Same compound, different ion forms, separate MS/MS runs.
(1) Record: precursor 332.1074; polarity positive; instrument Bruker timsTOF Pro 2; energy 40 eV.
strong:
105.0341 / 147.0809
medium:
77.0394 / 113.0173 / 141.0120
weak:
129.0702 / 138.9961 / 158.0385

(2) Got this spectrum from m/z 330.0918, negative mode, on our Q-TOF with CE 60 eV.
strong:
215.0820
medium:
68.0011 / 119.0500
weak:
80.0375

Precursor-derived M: 331.1001 from 332.1074 as [M+H]+; 331.0991 from 330.0918 as [M-H]-.
Q: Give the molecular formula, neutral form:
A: C16H17N3O3S
Q: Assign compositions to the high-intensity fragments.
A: from the [M+H]+ precursor, 147.0809 C10H11O+; 141.0120 C5H5N2OS+; 113.0173 C4H5N2S+; 105.0341 C7H5O+; 77.0394 C6H5+
Q: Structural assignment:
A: NC(=O)Cc1csc(NC(=O)C2(c3ccccc3)CCCO2)n1
